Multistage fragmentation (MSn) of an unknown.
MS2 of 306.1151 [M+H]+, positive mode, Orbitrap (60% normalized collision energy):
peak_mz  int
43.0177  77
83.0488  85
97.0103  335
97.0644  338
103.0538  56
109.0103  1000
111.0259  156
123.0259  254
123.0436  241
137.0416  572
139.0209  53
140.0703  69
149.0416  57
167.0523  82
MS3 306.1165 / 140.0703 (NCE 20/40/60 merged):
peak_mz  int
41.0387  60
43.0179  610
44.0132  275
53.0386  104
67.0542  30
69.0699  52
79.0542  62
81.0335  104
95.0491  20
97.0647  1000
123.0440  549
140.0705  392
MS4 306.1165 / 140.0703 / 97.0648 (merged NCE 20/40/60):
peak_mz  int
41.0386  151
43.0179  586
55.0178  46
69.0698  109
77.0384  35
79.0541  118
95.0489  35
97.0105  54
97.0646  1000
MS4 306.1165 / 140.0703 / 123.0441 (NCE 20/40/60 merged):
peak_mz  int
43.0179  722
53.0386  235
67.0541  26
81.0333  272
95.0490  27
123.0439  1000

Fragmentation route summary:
C16H20NO3S+, minus C9H10OS gives C7H10NO2+, minus CHNO gives C6H9O+
C16H20NO3S+, minus C9H10OS gives C7H10NO2+, minus H3N gives C7H7O2+
{"formula": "C16H19NO3S", "smiles": "Cc1cc(C(=O)NC2(c3cccs3)CCOCC2)c(C)o1"}
